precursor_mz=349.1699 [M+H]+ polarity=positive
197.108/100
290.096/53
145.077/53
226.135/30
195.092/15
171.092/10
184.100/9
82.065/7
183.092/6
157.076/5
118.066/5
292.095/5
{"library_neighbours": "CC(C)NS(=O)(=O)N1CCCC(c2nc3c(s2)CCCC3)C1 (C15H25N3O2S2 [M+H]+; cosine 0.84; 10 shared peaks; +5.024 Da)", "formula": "C17H24N4O2S", "smiles": "CCN(C)S(=O)(=O)N1CCCC(c2nc(-c3ccccc3)c[nH]2)C1", "name": "N-ethyl-N-methyl-3-(4-phenyl-1H-imidazol-2-yl)piperidine-1-sulfonamide", "instrument": "Bruker timsTOF Pro 2", "collision_energy": "40 eV", "ccs": "180.8"}
